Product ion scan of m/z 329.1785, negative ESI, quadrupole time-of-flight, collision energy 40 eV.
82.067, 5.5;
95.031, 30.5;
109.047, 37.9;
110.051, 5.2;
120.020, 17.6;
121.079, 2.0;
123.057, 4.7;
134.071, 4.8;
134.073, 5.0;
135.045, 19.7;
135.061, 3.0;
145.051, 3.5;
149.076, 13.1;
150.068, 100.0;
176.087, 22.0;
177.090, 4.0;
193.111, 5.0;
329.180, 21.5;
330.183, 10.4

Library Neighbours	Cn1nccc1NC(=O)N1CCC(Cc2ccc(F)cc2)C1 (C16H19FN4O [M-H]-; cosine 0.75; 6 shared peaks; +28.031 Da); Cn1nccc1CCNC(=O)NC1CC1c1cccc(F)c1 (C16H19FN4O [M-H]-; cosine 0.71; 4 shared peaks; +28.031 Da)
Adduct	[M-H]-
Candidate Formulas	C18H23FN4O (+0.6 ppm), C20H27ClN2 (-1.5 ppm), C8H24F2N10S (-5.0 ppm), C17H28ClFN2O (-5.0 ppm), C19H32Cl2 (-7.1 ppm); 31 CHNOPSFCl formulas within 10 ppm
Formula	C18H23FN4O
Fragments	150.068 C7H8N3O-; 109.047 C7H6F-; 95.031 C6H4F-
Groups	urea; benzene ring; pyrrolidine; pyrazole; aryl fluoride
Smiles	CCc1cc(NC(=O)N2CCC(Cc3ccc(F)cc3)C2)n(C)n1
Name	N-(3-ethyl-1-methyl-1H-pyrazol-5-yl)-3-[(4-fluorophenyl)methyl]pyrrolidine-1-carboxamide
